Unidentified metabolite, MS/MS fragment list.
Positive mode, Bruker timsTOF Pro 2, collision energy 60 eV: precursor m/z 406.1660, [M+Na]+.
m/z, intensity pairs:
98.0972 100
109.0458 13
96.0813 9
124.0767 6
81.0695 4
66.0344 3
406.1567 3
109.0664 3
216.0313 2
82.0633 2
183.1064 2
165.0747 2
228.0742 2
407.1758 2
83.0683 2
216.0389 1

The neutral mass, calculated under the [M+Na]+ assumption, is 406.1660 - 22.9892 = 383.1768 Da.
10 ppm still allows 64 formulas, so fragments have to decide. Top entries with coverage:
C18H27FN3O3P -1.6 ppm, 98%
C20H22FN5O2 +2.7 ppm, 98%
C19H26FNO6 +6.2 ppm, 98%
C20H22FN5O2 and C19H26FNO6 explain the fragments about equally well. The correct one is C20H22FN5O2 (+2.7 ppm, RDBE 12).
Annotated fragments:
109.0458 C7H6F+, loss of C13H16N5NaO2; fluorobenzyl
98.0972 C6H12N+, loss of C14H10FN4NaO2
96.0813 C6H10N+, loss of C14H12FN4NaO2
81.0695 C6H9+, loss of C14H13FN5NaO2
Portions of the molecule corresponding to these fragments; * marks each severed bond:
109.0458 *Cc1ccccc1F
98.0972 *C1CCCCCN1*
96.0813 *C1CCCCCN1*
Match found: C20H22FN5O2 / Cn1cc(-c2nc(C3CCCCCN3C(=O)Cc3ccccc3F)no2)cn1
